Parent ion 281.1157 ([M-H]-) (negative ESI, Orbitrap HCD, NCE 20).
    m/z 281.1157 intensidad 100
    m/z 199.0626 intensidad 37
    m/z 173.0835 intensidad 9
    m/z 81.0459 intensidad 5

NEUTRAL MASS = 282.1229
CANDIDATE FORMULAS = C14H14N6O (+0.2 ppm), C12H23ClO5 (-1.5 ppm), C11H23FN2OS2 (-2.2 ppm), C13H18F4O2 (-4.7 ppm), C9H14F4N6 (+4.9 ppm); 15 CHNOPSFCl formulas within 5 ppm
FORMULA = C14H14N6O
FRAGMENTS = 199.0626 C10H7N4O-, 173.0835 C9H9N4-, 81.0459 C4H5N2-
GROUPS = amide, benzene ring, pyrazole
SMILES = n1(C)cc(C(=O)Nc2cccc(-c3n[nH]c(C)n3)c2)cn1
